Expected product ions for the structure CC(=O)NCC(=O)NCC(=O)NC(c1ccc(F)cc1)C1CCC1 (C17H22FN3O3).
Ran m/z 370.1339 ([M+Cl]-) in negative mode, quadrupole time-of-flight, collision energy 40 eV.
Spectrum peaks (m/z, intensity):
(334.157 : 6) <C17H21FN3O3->
(292.146 : 54) <C15H19FN3O2->
(235.125 : 100) <C13H16FN2O->
(129.068 : 4) <C5H9N2O2->
(98.025 : 2) <C4H4NO2->
Ion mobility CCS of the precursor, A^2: 186.4
